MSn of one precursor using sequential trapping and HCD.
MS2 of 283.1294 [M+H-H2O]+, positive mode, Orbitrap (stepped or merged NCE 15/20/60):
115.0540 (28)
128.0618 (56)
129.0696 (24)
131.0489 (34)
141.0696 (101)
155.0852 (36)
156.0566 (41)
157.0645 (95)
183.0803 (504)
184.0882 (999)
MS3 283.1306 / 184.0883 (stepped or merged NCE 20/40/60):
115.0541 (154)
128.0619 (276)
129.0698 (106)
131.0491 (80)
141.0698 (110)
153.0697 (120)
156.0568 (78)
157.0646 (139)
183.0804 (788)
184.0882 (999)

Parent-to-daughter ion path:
C14H15N6O+, minus CH3N6 gives C13H12O+
Q: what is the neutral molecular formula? C14H16N6O2
Elucidated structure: CC(O)c1ccc(-c2ccc(CNn3nnnc3N)o2)cc1
